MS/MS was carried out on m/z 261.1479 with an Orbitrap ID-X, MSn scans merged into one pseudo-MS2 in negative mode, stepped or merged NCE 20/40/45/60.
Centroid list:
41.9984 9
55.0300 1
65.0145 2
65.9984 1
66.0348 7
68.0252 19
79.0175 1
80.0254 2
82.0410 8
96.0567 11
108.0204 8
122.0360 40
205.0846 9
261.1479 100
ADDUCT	[M-H]-
NEUTRAL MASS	262.1542
FORMULA	C12H18N6O
SMILES	n1c(C)cc(NC(=O)Cn2cncn2)n1C(C)(C)C
